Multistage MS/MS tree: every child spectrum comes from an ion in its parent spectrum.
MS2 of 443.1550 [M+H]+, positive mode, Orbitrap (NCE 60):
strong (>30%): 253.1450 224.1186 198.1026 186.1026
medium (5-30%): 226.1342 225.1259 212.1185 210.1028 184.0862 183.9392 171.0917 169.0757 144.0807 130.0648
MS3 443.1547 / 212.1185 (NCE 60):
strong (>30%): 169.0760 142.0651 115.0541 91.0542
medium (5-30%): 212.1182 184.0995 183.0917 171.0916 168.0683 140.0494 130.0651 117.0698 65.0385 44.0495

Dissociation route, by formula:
C22H24FN4O3S+, minus C9H10FNO3S gives C13H14N3+
- Which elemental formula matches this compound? C22H23FN4O3S
- Structure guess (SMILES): COc1ccc(F)cc1S(=O)(=O)N1CCN(c2ccc(-c3ccccc3C)nn2)CC1
